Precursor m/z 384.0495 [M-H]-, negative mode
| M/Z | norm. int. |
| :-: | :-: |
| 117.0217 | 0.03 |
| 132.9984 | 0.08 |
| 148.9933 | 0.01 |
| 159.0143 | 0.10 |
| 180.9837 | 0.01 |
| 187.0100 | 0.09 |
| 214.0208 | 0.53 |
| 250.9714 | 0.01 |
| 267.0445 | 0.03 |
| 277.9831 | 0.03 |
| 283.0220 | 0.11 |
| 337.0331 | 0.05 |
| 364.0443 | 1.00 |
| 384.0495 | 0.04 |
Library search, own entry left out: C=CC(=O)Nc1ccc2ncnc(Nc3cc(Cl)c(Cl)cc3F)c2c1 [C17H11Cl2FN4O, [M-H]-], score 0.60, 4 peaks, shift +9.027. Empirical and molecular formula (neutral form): C15H16FN3O4S2. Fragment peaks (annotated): 364.0443 C15H14N3O4S2-, 337.0331 C14H13N2O4S2-, 283.0220 C11H11N2O3S2-, 267.0445 C11H11N2O4S-. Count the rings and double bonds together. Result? 9. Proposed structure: N(C(=O)Cc1cscn1)c1cc(S(=O)(=O)N2CCOCC2)ccc1F. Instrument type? Bruker timsTOF Pro 2. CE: 20/40/60 eV combined. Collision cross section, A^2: 186.7.
